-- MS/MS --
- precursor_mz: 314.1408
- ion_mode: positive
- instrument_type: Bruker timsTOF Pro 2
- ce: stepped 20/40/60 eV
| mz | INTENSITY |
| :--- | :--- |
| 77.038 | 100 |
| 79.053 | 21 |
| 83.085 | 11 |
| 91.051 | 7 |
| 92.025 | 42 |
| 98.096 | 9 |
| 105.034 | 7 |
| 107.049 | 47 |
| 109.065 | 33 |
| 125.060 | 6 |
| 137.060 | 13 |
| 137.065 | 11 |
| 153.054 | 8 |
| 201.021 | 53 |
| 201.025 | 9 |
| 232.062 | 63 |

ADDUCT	[M+H]+
FORMULA	C15H23NO4S
SMILES	COc1ccc(OC)c(S(=O)(=O)N(C)C2CCCCC2)c1
